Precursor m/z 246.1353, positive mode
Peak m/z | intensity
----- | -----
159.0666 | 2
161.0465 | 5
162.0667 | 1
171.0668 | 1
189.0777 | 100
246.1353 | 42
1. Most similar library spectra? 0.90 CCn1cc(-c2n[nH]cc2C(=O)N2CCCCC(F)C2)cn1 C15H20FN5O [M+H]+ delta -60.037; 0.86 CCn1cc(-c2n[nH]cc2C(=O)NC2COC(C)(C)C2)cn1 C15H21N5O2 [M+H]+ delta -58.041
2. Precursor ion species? [M+H]+
3. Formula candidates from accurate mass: C12H15N5O (+1.5 ppm), C11H20ClN3O (-6.0 ppm), C6H17F2N5O3 (-7.8 ppm); 8 CHNOPSFCl formulas within 10 ppm
4. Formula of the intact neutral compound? C12H15N5O
5. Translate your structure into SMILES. C1CC1NC(=O)c1c[nH]nc1-c1cnn(CC)c1
6. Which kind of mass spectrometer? Bruker timsTOF Pro 2
7. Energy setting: 20 eV
8. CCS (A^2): 159.5
